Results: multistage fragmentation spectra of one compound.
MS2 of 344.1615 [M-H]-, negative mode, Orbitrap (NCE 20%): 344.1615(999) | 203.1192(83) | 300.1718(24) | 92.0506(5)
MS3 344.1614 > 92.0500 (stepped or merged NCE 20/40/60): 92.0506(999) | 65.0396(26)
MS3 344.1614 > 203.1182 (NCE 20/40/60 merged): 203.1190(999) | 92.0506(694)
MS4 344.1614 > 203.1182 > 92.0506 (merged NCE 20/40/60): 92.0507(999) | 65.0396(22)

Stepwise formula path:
C18H22N3O4- -(C12H16N2O4)-> C6H6N-
C18H22N3O4- -(C6H7NO3)-> C12H15N2O- -(C6H9NO)-> C6H6N-
Give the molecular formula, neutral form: C18H23N3O4
Report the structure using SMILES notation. O=C(O)c1ccc(NC(=O)C2CCN(C(=O)N3CCCC3)CC2)cc1
